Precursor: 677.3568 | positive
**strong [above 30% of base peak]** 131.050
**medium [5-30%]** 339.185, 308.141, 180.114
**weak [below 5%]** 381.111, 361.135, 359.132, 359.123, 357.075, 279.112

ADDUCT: [2M+H]+
NEUTRAL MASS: 338.1743
FORMULA: C19H22N4O2
GROUPS: lactam, secondary amine, benzene ring, furan, pyrazole
SMILES: CN1C(=O)CC(CNCc2cc3ccccc3o2)C1c1cnn(C)c1
INSTRUMENT: Bruker timsTOF Pro 2
COLLISION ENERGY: 40 eV
CCS: 258.9
